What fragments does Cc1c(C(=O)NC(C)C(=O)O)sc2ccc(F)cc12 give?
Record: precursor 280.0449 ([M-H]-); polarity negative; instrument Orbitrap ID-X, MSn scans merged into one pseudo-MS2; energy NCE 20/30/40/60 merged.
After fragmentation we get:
strong (>30%): 165.0175 [C9H6FS-]
medium (5-30%): 99.0239 113.0396 119.0301 133.0457 164.0099 [C9H5FS-] 193.0487 280.0442 [C13H11FNO3S-]
